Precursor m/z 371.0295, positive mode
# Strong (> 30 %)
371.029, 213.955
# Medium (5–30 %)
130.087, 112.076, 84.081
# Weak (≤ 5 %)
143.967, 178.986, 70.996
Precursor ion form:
[M+H]+
Possible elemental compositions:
C15H15ClN2O3S2 (+2.6 ppm), C13H17ClFO5PS (+4.2 ppm), C12H13ClF2N2O5S (+5.5 ppm), C17H16Cl2O3S (+6.8 ppm); 198 CHNOPSFCl formulas within 10 ppm
Molecular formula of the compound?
C15H15ClN2O3S2
Proposed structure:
O=C(O)C1CCN(C(=O)Cc2csc(-c3ccc(Cl)s3)n2)CC1
MS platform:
Bruker timsTOF Pro 2
Which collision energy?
stepped 20/40/60 eV
Collision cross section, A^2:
184.4
